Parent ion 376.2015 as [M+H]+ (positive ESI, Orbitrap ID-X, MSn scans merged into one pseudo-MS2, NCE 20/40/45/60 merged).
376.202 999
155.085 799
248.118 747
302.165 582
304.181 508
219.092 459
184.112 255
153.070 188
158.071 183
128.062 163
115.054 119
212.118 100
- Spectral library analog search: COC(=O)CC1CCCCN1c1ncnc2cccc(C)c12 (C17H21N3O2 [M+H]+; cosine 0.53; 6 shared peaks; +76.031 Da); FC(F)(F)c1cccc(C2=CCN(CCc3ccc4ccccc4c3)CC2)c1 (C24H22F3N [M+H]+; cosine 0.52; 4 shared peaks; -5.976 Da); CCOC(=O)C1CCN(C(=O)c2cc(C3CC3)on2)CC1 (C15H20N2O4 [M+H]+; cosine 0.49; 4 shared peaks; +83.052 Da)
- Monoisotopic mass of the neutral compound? 375.1947
- Candidate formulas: C23H25N3O2 (-1.2 ppm), C14H27FN7O2P (-1.5 ppm), C13H31FN3O6P (+2.1 ppm); 26 CHNOPSFCl formulas within 5 ppm
- Formula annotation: C23H25N3O2
- Peak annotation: 304.181 C20H22N3+, 302.165 C20H20N3+, 212.118 C13H14N3+, 158.071 C9H8N3+, 155.085 C12H11+, 128.062 C10H8+, 115.054 C9H7+
- what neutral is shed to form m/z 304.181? C3H4O2
- Connectivity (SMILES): CCOC(=O)c1nc(N2CCC(Cc3ccccc3)CC2)c2ccccc2n1
